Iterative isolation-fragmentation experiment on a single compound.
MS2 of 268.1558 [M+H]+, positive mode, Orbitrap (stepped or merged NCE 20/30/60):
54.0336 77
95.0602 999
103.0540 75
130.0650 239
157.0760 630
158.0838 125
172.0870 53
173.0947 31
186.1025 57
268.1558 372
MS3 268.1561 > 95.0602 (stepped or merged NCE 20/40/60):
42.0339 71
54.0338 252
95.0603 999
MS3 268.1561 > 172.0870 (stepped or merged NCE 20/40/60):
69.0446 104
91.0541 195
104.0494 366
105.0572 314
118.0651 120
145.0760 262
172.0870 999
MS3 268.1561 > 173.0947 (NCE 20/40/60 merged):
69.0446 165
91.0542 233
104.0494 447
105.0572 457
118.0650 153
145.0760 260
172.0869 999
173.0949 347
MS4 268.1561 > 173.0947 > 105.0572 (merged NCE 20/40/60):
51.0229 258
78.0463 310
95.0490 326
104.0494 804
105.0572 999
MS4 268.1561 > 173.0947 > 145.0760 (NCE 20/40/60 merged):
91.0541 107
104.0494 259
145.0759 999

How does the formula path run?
C15H18N5+ -(C10H11N3)-> C5H7N2+
C15H18N5+ -(C5H8N2)-> C10H10N3+
C15H18N5+ -(C5H7N2)-> C10H11N3+ -(C3H4N2)-> C7H7N+
C15H18N5+ -(C5H7N2)-> C10H11N3+ -(CH2N)-> C9H9N2+
Question: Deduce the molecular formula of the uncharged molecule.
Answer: C15H17N5
Question: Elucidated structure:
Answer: Cn1ccnc1CNCc1ccc(-n2ccnc2)cc1
